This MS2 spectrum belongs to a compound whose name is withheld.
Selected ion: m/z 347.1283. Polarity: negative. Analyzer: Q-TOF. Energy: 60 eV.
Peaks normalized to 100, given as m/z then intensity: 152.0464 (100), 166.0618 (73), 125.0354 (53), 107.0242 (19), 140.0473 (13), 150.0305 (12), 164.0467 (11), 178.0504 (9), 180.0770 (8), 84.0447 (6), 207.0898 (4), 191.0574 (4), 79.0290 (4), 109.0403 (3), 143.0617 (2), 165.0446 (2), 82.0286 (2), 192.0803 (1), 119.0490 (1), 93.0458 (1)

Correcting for [M-H]-, the parent compound comes out at 347.1283 + 1.0073 = 348.1356 Da.
Of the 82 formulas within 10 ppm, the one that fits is C17H21ClN4O2 (+0.8 ppm, RDBE 9).
Diagnostic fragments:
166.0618 C7H8N3O2-, loss of C10H12ClN
152.0464 C6H6N3O2-, loss of C11H14ClN
140.0473 C5H6N3O2-, loss of C12H14ClN
125.0354 C5H5N2O2-, loss of C12H15ClN2
107.0242 C5H3N2O-, loss of C12H17ClN2O
Hence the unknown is CC(c1ccccc1Cl)N1CCN(c2cc(=O)n(C)c(=O)[nH]2)CC1, corresponding to C17H21ClN4O2.
